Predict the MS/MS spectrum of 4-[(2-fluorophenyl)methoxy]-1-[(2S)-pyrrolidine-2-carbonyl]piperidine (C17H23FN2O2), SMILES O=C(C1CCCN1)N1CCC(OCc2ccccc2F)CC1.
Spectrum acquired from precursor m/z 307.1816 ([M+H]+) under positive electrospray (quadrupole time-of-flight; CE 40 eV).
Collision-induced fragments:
strong (>30%): 70.0654 84.0809
medium (5-30%): 109.0451 210.1297
